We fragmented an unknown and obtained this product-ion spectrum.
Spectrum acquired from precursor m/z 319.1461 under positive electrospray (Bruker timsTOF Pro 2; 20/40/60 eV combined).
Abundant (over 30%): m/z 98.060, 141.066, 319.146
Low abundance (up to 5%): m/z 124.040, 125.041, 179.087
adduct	[M+H]+
neutral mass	318.1380
precursor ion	C17H20FN2O3+
fragments	141.066 C6H9N2O2+; 124.040 C6H6NO2+; 98.060 C5H8NO+
formula	C17H19FN2O3
rdbe	9
groups	amide; benzene ring; aryl fluoride
smiles	Cc1nc(C)c(C(=O)NC2CC(C)(C)Oc3cc(F)ccc32)o1
